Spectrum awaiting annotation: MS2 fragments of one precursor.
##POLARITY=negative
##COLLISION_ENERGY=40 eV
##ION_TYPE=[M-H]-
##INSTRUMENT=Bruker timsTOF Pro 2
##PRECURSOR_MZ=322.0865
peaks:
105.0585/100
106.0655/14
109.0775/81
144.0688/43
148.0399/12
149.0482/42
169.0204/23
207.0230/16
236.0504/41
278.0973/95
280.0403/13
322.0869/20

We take [M-H]-, so the intact neutral weighs 322.0865 + 1.0073 = 323.0938 Da.
With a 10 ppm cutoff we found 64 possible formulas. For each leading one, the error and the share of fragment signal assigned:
C14H17N3O4S -0.6 ppm, 100%
C12H11F2N7O2 -1.4 ppm, 100%
C9H18ClN7O2S +2.0 ppm, 100%
The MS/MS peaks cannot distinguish C14H17N3O4S from C12H11F2N7O2. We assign C14H17N3O4S (-0.6 ppm error, RDBE 8).
Taking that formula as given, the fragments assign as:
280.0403 C11H10N3O4S-, loss of propene (C3H6)
278.0973 C13H16N3O2S-, loss of carbon dioxide (CO2)
236.0504 C10H10N3O2S-, loss of C4H6O2
169.0204 C7H7NO2S-, loss of C7H9N2O2
149.0482 C8H7NO2-, loss of C6H9N2O2S
109.0775 C6H9N2-, loss of C8H7NO4S
105.0585 C7H7N-, loss of C7H9N2O4S
Structural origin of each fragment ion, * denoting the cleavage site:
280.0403 *n1cc(S(=O)(=O)Nc2ccc(C(=O)O)c(C)c2)cn1
278.0973 *c1ccc(NS(=O)(=O)c2cnn(C(C)C)c2)cc1C
236.0504 *c1ccc(NS(=O)(=O)c2cnn(*)c2)cc1C
169.0204 *c1ccc(NS(*)(=O)=O)cc1C
Top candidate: 2-methyl-4-[1-(propan-2-yl)-1H-pyrazole-4-sulfonamido]benzoic acid, C14H17N3O4S, SMILES Cc1cc(NS(=O)(=O)c2cnn(C(C)C)c2)ccc1C(=O)O
